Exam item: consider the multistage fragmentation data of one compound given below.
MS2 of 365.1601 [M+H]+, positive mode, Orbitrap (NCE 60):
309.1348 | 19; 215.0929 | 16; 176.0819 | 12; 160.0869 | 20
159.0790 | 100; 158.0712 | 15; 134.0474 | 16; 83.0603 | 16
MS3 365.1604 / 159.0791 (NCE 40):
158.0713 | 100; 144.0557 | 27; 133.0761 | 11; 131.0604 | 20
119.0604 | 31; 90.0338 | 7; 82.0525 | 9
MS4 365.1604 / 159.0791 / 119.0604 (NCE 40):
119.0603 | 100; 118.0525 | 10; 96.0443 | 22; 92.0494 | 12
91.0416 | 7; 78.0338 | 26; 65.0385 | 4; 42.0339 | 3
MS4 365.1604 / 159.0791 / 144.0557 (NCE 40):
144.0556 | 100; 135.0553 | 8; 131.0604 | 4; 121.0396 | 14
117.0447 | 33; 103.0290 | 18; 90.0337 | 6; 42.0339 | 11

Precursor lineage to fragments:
C20H21N4O3+, minus C11H12NO3 gives C9H9N3+, minus C2H2N gives C7H7N2+
C20H21N4O3+, minus C11H12NO3 gives C9H9N3+, minus CH3 gives C8H6N3+
FORMULA	C20H20N4O3
SMILES	c12cc(CCNC(=O)c3cc(-n4ccnc4C)ccn3)ccc1OCCO2
